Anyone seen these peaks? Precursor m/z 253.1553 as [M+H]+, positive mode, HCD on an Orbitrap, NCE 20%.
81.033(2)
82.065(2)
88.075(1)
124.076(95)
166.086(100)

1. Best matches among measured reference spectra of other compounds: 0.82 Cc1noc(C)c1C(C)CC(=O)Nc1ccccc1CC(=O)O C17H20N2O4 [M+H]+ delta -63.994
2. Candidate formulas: C10H21FN2O4 (-2.0 ppm), C13H20N2O3 (+2.5 ppm), C11H22F2N2S (+3.4 ppm), C11H25O4P (-4.1 ppm), C12H25ClO3 (-4.8 ppm)
3. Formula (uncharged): C13H20N2O3
4. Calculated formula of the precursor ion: C13H21N2O3+
5. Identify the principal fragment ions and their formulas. 166.086 C9H12NO2+; 124.076 C7H10NO+
6. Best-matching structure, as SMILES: c1(C)ccc(C(CNC(C)=O)N2CCOCC2)o1
